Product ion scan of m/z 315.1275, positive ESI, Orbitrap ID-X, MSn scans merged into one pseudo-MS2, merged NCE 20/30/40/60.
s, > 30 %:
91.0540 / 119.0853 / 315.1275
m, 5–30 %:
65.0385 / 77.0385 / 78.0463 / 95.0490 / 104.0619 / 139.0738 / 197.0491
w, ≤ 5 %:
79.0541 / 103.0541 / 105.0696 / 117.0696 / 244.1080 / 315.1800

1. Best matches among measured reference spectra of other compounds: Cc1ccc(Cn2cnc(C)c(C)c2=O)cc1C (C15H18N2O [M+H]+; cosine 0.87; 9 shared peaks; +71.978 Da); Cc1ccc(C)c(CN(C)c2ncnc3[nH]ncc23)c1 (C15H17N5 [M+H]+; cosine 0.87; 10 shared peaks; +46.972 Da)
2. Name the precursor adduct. [M+H]+
3. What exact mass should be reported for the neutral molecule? 314.1201
4. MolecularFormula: C16H18N4OS
5. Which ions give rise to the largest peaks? 197.0491 C7H9N4OS+, 119.0853 C9H11+, 117.0696 C9H9+, 105.0696 C8H9+, 104.0619 C8H8+, 103.0541 C8H7+, 91.0540 C7H7+, 77.0385 C6H5+
6. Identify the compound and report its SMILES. Cc1ccc(C)c(CSc2n[nH]c3nc(=O)c(C)c(C)n23)c1
